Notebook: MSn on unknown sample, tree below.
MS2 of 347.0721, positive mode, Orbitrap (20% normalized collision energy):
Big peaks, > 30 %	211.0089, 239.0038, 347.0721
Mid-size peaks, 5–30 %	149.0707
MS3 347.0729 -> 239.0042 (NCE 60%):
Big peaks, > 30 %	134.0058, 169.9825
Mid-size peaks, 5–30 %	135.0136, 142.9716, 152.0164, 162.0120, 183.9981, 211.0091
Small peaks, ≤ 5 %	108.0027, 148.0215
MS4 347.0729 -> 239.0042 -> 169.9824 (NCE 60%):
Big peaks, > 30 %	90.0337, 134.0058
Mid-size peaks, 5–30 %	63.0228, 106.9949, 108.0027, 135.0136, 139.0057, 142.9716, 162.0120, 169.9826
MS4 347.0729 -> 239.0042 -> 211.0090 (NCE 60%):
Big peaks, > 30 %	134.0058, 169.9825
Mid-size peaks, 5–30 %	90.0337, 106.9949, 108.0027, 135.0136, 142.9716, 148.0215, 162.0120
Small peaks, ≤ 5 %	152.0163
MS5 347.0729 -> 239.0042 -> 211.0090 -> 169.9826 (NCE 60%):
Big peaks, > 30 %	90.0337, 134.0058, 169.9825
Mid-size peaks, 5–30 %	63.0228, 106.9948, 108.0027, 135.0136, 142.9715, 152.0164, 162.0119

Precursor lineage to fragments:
C16H16ClN4OS+ -(C6H8N2)-> C10H8ClN2OS+ -(C3H3NO)-> C7H5ClNS+
C16H16ClN4OS+ -(C6H8N2)-> C10H8ClN2OS+ -(CO)-> C9H8ClN2S+ -(C2H3N)-> C7H5ClNS+
Question: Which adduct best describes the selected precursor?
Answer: [M+H]+
Question: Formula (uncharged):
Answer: C16H15ClN4OS
Question: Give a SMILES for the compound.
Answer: CN(CC(=O)NCc1ccncc1)c1nc2c(Cl)cccc2s1
